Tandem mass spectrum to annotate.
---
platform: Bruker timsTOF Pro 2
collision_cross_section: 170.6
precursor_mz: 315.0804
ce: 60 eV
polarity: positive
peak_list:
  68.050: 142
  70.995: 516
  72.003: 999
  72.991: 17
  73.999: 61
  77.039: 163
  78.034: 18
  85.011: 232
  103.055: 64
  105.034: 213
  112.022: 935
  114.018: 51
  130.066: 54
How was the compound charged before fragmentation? [M+H]+
How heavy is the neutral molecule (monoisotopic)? 314.0725
What's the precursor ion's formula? C16H15N2O3S+
Fragmentation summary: 112.022 C5H6NS+, 77.039 C6H5+, 68.050 C4H6N+
Give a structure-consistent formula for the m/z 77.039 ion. C6H5+
Which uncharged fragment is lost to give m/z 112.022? C11H9NO3
Which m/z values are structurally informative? 77.039 = phenyl
Q: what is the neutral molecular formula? C16H14N2O3S
rdbe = 11
Structural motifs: ester; benzene ring; thiazole
Assigned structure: s1cc(C)nc1COC(=O)c1nc(C)oc1-c1ccccc1
